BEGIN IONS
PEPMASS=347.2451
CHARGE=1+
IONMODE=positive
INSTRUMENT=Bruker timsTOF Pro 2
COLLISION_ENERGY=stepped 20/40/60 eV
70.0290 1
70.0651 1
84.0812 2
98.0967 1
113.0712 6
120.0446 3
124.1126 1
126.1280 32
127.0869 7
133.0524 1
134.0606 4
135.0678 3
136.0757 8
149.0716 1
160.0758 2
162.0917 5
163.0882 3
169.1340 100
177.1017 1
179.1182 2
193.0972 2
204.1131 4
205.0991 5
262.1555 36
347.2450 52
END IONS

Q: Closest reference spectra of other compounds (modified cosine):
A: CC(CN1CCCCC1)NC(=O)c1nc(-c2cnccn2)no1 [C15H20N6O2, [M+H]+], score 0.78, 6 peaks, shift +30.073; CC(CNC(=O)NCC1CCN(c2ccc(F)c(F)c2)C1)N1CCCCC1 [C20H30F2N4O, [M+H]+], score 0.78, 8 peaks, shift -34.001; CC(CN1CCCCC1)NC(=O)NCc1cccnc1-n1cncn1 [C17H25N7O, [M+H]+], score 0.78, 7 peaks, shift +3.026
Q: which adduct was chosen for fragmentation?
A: [M+H]+
Q: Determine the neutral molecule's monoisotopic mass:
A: 346.2369
Q: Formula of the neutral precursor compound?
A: C19H30N4O2
Q: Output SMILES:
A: CC(CN1CCCCC1)NC(=O)N1CCN(c2cccc(O)c2)CC1
